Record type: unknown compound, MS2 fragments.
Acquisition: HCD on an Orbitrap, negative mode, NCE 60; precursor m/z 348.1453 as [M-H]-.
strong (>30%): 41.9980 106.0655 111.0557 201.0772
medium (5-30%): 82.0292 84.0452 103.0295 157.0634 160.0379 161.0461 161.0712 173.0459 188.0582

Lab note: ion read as [M-H]-, so M = 348.1453 + 1.0073 = 349.1526 Da.
27 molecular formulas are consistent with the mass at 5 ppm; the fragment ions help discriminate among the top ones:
C19H19N5O2 -3.7 ppm, 100%
C10H21FN9O2P -4.0 ppm, 96%
C11H21ClFN9O -4.5 ppm, 97%
C12H24F4N3O2P -4.7 ppm, 81%
Preferred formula C19H19N5O2 -- -3.7 ppm, RDBE 13, strongest fragment support.
Top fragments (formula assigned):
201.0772 C10H9N4O-, loss of C9H9NO
173.0459 C8H5N4O-, loss of C11H13NO
161.0461 C7H5N4O-, loss of C12H13NO
160.0379 C7H4N4O-, loss of C12H14NO
106.0655 C7H8N-, loss of C12H10N4O2
41.9980 CNO-, loss of C18H18N4O; cyanate
The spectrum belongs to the C19H19N5O2 compound Cc1ccccc1NC(=O)Cn1nc(-c2cccnc2)n(C2CC2)c1=O.
